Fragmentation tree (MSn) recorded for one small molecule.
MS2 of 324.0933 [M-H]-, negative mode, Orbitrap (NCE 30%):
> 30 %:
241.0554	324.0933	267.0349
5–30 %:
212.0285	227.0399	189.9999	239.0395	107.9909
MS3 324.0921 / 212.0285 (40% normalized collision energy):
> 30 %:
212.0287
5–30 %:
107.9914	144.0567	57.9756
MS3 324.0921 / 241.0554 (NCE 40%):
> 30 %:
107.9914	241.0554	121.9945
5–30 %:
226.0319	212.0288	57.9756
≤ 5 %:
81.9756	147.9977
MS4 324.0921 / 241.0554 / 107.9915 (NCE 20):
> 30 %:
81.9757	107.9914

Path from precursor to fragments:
C16H14N5OS-, minus C5H8N2O gives C11H6N3S-
C16H14N5OS-, minus C4H5NO gives C12H9N4S-
FORMULA: C16H15N5OS
SMILES: O=C(CNc1nc(-c2ccccn2)nc2sccc12)NC1CC1
